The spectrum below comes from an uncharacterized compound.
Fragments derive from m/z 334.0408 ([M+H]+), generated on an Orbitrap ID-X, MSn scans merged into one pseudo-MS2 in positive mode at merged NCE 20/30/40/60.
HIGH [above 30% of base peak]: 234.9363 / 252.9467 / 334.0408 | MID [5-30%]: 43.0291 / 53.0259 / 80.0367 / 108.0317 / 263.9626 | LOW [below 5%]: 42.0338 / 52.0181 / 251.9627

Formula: C11H16IN3O
Smiles: C1(C)CCCCN1C(=O)c1nn(C)cc1I
